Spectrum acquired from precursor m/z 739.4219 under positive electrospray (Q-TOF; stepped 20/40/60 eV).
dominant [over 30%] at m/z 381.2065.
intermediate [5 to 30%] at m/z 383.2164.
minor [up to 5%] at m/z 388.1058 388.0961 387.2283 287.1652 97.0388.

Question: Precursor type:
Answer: [2M+Na]+
Question: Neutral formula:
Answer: C20H27FN4O
Question: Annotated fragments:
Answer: 381.2065 C20H27FN4NaO+
Question: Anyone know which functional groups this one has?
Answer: amide; piperidine; pyrrolidine; pyrimidine; aryl fluoride
Question: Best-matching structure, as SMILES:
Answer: Cc1ncnc(N2CCCC23CCN(C(=O)C2C4CCCC42)CC3)c1F
